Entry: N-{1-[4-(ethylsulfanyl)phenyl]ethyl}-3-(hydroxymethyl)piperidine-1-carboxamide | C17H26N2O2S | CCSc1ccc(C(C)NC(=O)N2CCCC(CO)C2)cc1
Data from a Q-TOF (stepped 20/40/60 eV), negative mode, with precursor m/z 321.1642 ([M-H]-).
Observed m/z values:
+++ [> 30 %]: 134.0066 / 177.0245 [C9H7NOS-] / 206.0624 / 321.1647 [C17H25N2O2S-]
++ [5–30 %]: 83.0502 [C5H7O-] / 137.0420 [C8H9S-] / 162.0041
